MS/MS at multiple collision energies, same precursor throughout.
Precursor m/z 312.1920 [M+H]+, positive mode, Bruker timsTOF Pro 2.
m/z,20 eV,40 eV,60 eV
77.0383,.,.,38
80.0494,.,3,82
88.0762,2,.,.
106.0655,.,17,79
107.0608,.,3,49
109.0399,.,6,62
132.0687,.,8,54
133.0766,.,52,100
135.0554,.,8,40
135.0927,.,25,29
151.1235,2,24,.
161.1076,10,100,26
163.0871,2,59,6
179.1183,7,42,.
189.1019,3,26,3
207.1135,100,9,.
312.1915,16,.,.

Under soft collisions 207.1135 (C11H15N2O2+) leads; under hard collisions 133.0766 (C8H9N2+) leads.
{"fragments": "207.1135 C11H15N2O2+, 189.1019 C11H13N2O+, 179.1183 C10H15N2O+, 163.0871 C9H11N2O+, 161.1076 C10H13N2+, 151.1235 C9H15N2+, 135.0927 C8H11N2+, 135.0554 C7H7N2O+", "formula": "C15H25N3O4", "smiles": "C(O)(CO)CN(C)C(=O)c1cn(CC)nc1C1CCOCC1"}
